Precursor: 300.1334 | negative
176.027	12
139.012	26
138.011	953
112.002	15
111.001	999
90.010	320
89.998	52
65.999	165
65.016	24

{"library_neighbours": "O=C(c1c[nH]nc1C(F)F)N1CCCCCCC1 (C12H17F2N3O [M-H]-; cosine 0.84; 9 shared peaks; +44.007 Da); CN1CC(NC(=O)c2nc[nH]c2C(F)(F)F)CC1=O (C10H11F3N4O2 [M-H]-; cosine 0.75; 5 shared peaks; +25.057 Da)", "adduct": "[M-H]-", "neutral_mass": "301.1402", "formula": "C14H18F3N3O", "rdbe": "6", "smiles": "O=C(Nc1c[nH]nc1C(F)(F)F)C1CC1C1CCCCC1", "instrument": "Bruker timsTOF Pro 2", "collision_energy": "60 eV", "ccs": "167.8"}
